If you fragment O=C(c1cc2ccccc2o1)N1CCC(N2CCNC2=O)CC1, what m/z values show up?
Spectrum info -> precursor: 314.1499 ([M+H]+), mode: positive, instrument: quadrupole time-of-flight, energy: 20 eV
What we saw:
87.0562, 3 (C3H7N2O+)
145.0291, 25 (C9H5O2+)
152.1190, 2 (C8H14N3+)
174.0555, 5 (C10H8NO2+)
196.1084, 45 (C9H14N3O2+)
228.1026, 66 (C14H14NO2+)
314.1502, 100 (C17H20N3O3+)
CCS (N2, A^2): 171.8
